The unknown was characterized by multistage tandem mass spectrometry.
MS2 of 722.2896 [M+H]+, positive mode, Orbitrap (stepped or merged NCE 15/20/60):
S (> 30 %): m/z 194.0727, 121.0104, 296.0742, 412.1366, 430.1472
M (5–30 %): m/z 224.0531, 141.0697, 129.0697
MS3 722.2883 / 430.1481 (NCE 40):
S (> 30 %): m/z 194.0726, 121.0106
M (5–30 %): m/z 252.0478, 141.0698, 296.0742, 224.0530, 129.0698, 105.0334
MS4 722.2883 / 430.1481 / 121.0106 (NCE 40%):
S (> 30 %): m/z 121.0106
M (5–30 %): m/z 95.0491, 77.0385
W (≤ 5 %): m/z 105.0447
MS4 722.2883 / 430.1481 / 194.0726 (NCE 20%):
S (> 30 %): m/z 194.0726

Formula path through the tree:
C41H44N3O7S+, minus C15H20N2O4 gives C26H24NO3S+, minus C12H14NO2S gives C14H10O+
formula	C41H43N3O7S
smiles	O=C(CCCCCCC(=O)Nc1ccc(C2OC(CSc3nc(-c4ccccc4)c(-c4ccccc4)o3)CC(c3ccc(CO)cc3)O2)cc1)NO
name	Tubacin
